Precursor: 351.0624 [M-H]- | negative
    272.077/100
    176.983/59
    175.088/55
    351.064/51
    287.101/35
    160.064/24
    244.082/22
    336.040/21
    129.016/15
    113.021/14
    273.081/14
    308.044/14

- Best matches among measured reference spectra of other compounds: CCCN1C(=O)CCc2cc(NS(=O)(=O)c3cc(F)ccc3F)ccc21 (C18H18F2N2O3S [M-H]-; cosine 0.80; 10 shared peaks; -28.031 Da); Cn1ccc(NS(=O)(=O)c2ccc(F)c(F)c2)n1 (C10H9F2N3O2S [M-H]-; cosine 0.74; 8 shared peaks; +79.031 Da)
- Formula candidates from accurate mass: C16H14F2N2O3S (+1.0 ppm), C14H14ClFN6S (+6.7 ppm), C12H10F2N8OS (+8.6 ppm); 136 CHNOPSFCl formulas within 10 ppm
- Give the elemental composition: C16H14F2N2O3S
- Fragment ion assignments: 336.040 C15H10F2N2O3S-, 308.044 C14H10F2N2O2S-, 176.983 C6H3F2O2S-, 175.088 C10H11N2O-, 160.064 C9H8N2O-, 113.021 C6H3F2-
- Structure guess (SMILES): CN1C(=O)CCc2cc(NS(=O)(=O)c3cc(F)cc(F)c3)ccc21
- Which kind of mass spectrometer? Bruker timsTOF Pro 2
- Collision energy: 40 eV
- Collision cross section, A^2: 178.0
